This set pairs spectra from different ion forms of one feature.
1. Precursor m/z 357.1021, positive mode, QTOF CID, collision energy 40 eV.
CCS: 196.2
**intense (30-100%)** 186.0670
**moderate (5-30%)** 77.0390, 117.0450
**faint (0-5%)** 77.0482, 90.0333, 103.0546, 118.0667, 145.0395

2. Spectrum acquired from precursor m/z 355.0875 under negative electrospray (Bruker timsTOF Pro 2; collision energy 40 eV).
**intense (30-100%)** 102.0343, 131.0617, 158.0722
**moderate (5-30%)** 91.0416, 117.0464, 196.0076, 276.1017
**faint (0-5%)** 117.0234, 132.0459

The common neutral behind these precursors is 356.0948 from 357.1021 as [M+H]+; 356.0948 from 355.0875 as [M-H]-.
1. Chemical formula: C17H16N4O3S
2. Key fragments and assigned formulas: from the [M-H]- precursor, 276.1017 C16H12N4O-; 196.0076 C8H6NO3S-; 158.0722 C9H8N3-; 102.0343 C7H4N-
3. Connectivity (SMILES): Cc1nn(-c2ccccc2)nc1C(=O)Nc1cccc(S(C)(=O)=O)c1
